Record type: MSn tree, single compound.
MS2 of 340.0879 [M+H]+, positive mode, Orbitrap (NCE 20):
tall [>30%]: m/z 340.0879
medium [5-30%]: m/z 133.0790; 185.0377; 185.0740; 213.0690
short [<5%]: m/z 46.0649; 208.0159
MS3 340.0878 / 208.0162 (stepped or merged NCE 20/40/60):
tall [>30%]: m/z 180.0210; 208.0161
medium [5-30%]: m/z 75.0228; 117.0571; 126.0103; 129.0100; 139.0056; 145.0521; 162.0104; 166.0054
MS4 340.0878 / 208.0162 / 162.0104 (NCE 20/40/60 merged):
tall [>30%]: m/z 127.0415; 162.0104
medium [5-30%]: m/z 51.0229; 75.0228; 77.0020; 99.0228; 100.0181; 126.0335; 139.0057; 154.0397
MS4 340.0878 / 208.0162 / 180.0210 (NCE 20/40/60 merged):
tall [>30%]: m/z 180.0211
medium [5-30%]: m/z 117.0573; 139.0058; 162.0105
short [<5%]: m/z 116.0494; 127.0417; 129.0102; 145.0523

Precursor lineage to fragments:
C15H19ClN3O2S+, minus C5H12N2S gives C10H7ClNO2+, minus CH2O2 gives C9H5ClN+
C15H19ClN3O2S+, minus C5H12N2S gives C10H7ClNO2+, minus CO gives C9H7ClNO+
What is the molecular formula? C15H18ClN3O2S. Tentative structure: CCN=C1SC(C(=O)Nc2ccc(Cl)cc2)CC(=O)N1CC.
